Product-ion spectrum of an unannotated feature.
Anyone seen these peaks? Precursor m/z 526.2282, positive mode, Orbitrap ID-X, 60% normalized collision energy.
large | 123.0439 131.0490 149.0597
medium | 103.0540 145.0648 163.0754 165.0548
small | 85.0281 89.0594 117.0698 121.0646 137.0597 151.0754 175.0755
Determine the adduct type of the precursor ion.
[M+NH4]+
What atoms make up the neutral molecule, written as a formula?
C25H32O11
Compound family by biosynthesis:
Shikimates and Phenylpropanoids > Diarylheptanoids > Linear diarylheptanoids
Identify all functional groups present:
ketone; phenol; alcohol; glycoside; benzene ring
Propose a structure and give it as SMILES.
O=C(CCc1ccc(O)c(O)c1)CC(CCc1ccc(O)c(O)c1)OC1OC(CO)C(O)C(O)C1O
Identify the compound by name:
Hirsutanonol5-O-glucoside
